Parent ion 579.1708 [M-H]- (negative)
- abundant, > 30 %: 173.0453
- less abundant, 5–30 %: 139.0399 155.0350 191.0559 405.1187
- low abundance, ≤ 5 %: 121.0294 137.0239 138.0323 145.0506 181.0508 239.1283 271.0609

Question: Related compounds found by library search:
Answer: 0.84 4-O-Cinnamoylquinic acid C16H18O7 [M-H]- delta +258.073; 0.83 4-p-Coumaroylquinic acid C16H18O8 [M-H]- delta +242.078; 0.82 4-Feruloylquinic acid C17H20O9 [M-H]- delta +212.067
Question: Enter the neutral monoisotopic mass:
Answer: 580.1792
Question: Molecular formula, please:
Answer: C27H32O14
Question: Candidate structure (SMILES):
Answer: O=C(OCC1OC(Oc2ccc(O)cc2COC(=O)C2(O)C(O)CCC(O)C2O)C(O)C(O)C1O)c1ccccc1
Question: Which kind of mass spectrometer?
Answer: Orbitrap ID-X
Question: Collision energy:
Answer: NCE 20
